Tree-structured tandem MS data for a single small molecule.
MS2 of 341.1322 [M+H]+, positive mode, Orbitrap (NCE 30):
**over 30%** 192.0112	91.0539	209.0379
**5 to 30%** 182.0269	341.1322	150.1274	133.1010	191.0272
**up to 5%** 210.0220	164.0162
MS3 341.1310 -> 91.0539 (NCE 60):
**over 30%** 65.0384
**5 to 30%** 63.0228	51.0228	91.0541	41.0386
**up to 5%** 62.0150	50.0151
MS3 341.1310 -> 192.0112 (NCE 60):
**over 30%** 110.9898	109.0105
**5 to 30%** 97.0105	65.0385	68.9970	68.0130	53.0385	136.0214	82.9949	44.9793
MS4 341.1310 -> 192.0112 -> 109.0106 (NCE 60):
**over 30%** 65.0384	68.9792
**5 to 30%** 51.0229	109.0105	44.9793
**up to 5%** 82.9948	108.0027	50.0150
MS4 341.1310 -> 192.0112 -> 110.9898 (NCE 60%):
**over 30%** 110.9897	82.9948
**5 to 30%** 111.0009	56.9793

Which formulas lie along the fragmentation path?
C19H21N2O2S+ -(C12H14N2O2S)-> C7H7+
C19H21N2O2S+ -(C10H15N)-> C9H6NO2S+
FORMULA	C19H20N2O2S
SMILES	CC(CCc1ccccc1)NC(=O)Cc1cc(-c2cccs2)on1
